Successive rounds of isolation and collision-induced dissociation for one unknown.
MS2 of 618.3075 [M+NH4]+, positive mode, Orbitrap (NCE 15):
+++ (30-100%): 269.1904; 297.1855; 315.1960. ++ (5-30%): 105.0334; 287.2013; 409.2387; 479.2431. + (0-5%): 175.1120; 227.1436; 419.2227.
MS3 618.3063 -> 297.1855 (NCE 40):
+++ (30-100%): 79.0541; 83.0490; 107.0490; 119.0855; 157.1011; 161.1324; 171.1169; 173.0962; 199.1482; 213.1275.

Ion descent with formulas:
C36H44NO8+ -(C16H19NO6)-> C20H25O2+
1. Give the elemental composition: C36H40O8
2. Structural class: Lipids and lipid-like molecules > Prenol lipids > Diterpenoids
3. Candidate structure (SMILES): CC(=O)OC12CC(C)C(OC(=O)c3ccccc3)C1C=C(C)C(OC(=O)c1ccccc1)CC(=O)C(C)(C)C=CC(C)C2=O
